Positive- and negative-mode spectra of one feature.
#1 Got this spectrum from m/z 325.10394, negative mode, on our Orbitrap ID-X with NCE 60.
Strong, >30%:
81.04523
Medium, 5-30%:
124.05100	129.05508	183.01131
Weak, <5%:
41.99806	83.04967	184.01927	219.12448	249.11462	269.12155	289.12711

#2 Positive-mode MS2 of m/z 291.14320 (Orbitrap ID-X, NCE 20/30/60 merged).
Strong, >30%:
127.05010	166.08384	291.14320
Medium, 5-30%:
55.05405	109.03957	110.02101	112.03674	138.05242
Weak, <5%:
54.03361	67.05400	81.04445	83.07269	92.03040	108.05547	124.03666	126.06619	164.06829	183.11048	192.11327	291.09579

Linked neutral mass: 290.1345 from 325.10394 as [M+Cl]-; 290.1359 from 291.14320 as [M+H]+
{"formula": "C12H17F3N4O", "fragments": "from the [M+H]+ precursor, 166.08384 C7H11F3N+, 138.05242 C5H7F3N+, 110.02101 C3H3F3N+, 109.03957 C5H5N2O+, 55.05405 C4H7+", "name": "2-methyl-N-[1-(2,2,2-trifluoroethyl)piperidin-4-yl]-1H-imidazole-4-carboxamide", "smiles": "Cc1ncc(C(=O)NC2CCN(CC(F)(F)F)CC2)[nH]1"}
